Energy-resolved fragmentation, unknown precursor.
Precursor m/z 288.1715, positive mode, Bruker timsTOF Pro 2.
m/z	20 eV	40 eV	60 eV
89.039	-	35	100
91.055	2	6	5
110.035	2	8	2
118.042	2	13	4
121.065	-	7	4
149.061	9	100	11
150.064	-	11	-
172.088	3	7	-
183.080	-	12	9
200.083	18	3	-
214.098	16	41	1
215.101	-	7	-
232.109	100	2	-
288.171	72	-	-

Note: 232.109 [C12H14N3O2+] is the top peak at low CE, replaced by 89.039 [C7H5+] once the energy is high.
1. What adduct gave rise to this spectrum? [M+H]+
2. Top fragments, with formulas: 232.109 C12H14N3O2+, 214.098 C12H12N3O+, 200.083 C11H10N3O+, 149.061 C9H9O2+, 89.039 C7H5+
3. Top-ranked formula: C16H21N3O2
4. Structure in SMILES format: COCc1ccc(C(=O)Nc2ccnn2CC(C)C)cc1
